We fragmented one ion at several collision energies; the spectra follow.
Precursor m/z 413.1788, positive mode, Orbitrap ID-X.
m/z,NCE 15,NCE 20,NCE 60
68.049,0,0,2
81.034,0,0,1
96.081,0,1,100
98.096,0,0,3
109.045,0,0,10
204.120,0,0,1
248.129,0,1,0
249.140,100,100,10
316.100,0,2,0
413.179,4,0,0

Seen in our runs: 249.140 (C14H18FN2O+) tops the low-energy scan, 96.081 (C6H10N+) tops the high-energy scan.
- Which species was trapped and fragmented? [M+H]+
- Label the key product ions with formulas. 249.140 C14H18FN2O+, 96.081 C6H10N+
- Identify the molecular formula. C22H22F2N4O2
- Putative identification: 2-{2-[3-(4-FLUOROPHENYL)-1,2,4-OXADIAZOL-5-YL]PIPERIDIN-1-YL}-N-[(4-FLUOROPHENYL)METHYL]ACETAMIDE
- Proposed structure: O=C(CN1CCCCC1c1nc(-c2ccc(F)cc2)no1)NCc1ccc(F)cc1
